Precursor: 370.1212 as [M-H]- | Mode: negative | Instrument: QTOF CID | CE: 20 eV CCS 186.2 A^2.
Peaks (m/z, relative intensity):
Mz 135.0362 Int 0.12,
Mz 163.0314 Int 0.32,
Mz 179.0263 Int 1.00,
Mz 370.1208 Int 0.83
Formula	C19H18FN3O4
Smiles	O(CC)c1ccc(-c2nonc2NC(=O)c2ccccc2F)cc1OCC
